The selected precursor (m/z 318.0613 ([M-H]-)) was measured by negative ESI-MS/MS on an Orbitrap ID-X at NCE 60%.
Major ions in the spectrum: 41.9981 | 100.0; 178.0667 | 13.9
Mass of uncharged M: 319.0678. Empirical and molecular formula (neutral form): C16H14FNO3S. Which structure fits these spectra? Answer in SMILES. C1(c2ccc(F)cc2)CC1C(=O)NCc1ccc(C(=O)O)s1.
